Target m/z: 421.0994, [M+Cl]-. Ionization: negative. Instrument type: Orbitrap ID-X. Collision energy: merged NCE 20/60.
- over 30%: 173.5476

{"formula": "C20H22N2O4S"}
